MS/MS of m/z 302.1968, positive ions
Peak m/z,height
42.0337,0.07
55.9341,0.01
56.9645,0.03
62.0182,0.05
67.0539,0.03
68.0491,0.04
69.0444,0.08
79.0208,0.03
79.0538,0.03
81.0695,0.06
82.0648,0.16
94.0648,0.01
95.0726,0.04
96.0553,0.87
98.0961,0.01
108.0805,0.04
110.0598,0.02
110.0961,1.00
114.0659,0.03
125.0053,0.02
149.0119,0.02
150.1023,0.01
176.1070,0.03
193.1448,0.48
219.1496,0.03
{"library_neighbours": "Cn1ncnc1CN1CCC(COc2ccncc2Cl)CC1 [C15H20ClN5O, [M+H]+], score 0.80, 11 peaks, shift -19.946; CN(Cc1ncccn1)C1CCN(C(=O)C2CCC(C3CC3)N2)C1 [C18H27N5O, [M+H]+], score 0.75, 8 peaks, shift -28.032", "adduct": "[M+H]+", "neutral_mass": "301.1903", "formula": "C16H23N5O", "precursor_ion": "C16H24N5O+", "fragments": "193.1448 C10H17N4+; 110.0961 C7H12N+; 96.0553 C4H6N3+; 95.0726 C6H9N+; 82.0648 C5H8N+; 81.0695 C6H9+; 68.0491 C4H6N+; 42.0337 C2H4N+", "smiles": "Cc1cccnc1OCC1CCN(Cc2nncn2C)CC1", "name": "3-methyl-2-({1-[(4-methyl-4H-1,2,4-triazol-3-yl)methyl]piperidin-4-yl}methoxy)pyridine", "instrument": "Orbitrap ID-X", "collision_energy": "60% (normalized)"}
